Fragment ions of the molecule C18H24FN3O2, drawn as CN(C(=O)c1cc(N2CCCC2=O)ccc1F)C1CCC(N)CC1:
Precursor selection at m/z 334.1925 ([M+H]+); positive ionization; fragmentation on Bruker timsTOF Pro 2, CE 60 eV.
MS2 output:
strong (>30%): 206.064 178.065
medium (5-30%): 219.096 123.068 [C7H9NO+] 130.066 124.055 [C7H7FN+] 180.078 150.035 [C8H5FNO+]
